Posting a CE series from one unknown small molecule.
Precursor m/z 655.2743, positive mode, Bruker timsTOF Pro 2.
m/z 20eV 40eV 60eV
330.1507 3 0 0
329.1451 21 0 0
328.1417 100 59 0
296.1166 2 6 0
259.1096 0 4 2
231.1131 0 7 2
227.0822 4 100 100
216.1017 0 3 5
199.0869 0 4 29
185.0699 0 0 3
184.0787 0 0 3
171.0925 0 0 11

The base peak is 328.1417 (C16H18N5O3+) when the collision energy is low and 227.0822 (C13H11N2O2+) when it is high.
What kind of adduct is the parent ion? [2M+H]+. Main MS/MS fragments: 328.1417 C16H18N5O3+; 227.0822 C13H11N2O2+; 199.0869 C12H11N2O+; 171.0925 C11H11N2+. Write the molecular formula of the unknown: C16H17N5O3. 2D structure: Cn1c(C(=O)OC)c(NC(=O)C(C)n2cncn2)c2ccccc21. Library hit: methyl 1-methyl-3-[2-(1H-1,2,4-triazol-1-yl)propanamido]-1H-indole-2-carboxylate.
